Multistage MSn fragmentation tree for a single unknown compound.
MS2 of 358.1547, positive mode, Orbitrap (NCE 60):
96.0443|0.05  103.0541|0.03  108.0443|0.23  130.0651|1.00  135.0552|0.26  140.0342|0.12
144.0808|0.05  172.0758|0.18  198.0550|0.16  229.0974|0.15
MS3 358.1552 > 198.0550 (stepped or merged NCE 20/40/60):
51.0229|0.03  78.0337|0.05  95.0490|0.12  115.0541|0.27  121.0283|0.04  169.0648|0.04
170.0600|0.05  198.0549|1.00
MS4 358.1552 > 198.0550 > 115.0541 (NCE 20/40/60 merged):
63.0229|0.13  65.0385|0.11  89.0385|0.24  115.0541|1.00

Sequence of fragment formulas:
C22H20N3O2+ -(C10H12N2)-> C12H8NO2+ -(C3HNO2)-> C9H7+
- Which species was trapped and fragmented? [M+H]+
- Top-ranked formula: C22H19N3O2
- Output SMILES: CN(Cc1cc2ccccc2[nH]1)C(=O)c1cnccc1Oc1ccccc1
